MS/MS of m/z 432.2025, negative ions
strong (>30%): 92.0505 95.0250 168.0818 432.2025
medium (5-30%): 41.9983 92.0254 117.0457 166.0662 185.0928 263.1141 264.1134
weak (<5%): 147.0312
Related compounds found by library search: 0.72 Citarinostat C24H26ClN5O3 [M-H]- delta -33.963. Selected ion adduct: [M-H]-. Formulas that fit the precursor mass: C22H29F2N5S (-3.2 ppm), C16H28F5N5O3 (-3.4 ppm), C12H33ClN9O4P (+3.7 ppm), C24H27N5O3 (-3.7 ppm); 57 CHNOPSFCl formulas within 5 ppm. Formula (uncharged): C24H27N5O3. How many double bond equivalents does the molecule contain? 14. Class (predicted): Organoheterocyclic compounds > Diazines > Pyrimidines and pyrimidine derivatives. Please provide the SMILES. O=C(CCCCCCNC(=O)c1cnc(N(c2ccccc2)c2ccccc2)nc1)NO. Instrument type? Orbitrap ID-X, MSn scans merged into one pseudo-MS2. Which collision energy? NCE 20/30/40/60 merged.
